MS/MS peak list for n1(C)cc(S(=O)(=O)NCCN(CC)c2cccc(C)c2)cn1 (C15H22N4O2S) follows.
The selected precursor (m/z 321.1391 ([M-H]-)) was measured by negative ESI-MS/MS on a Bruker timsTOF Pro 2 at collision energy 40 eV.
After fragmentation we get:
63.9627 | 7 "O2S-"; 64.9709 | 8 "HO2S-"; 77.9658 | 16 "NO2S-"; 81.0473 | 100 "C4H5N2-";
91.9807 | 4 "CH2NO2S-"; 106.0667 | 29 "C7H8N-"; 132.0820 | 31 "C9H10N-"; 134.0979 | 61 "C9H12N-";
145.0071 | 40 "C4H5N2O2S-"; 160.0174 | 7 "C4H6N3O2S-"
Collision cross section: 182.2
